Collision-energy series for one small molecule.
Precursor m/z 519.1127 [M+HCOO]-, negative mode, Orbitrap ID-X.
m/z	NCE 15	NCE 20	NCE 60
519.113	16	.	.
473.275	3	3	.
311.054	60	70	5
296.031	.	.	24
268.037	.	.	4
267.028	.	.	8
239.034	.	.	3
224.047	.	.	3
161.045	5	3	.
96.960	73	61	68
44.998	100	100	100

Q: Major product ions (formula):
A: 296.031 C16H8O6-; 44.998 CHO2-
Q: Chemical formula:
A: C23H22O11
Q: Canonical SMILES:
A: C1(O)C(O)C(CO)OC(Oc2ccc(-c3coc4cc5c(c(OC)c4c3=O)OCO5)cc2)C1O
Q: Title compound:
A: 5-Methoxy-4'-(beta-D-glucopyranosyloxy)-6,7-(methylenedioxy)isoflavone
Q: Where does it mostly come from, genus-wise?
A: Iris
